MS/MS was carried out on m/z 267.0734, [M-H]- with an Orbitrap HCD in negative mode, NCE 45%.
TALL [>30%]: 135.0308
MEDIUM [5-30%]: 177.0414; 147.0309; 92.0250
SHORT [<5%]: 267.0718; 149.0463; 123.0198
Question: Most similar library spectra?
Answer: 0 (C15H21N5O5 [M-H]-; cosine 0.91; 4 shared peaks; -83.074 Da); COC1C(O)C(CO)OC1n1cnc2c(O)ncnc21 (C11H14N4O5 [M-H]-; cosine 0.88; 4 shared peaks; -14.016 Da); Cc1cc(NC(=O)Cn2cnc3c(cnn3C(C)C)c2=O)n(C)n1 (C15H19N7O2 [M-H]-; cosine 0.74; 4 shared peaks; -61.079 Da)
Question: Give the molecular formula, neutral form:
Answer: C10H12N4O5
Question: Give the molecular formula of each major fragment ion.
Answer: 177.0414 C7H5N4O2-; 149.0463 C6H5N4O-; 147.0309 C6H3N4O-; 135.0308 C5H3N4O-
Question: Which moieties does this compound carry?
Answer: alcohol, pyrazole, pyrimidine
Question: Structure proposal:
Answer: OCC1OC(n2ncc3c(O)ncnc32)C(O)C1O
Question: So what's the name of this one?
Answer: (2R,3S,4R,5R)-2-(hydroxymethyl)-5-(4-hydroxypyrazolo[3,4-d]pyrimidin-1-yl)oxolane-3,4-diol
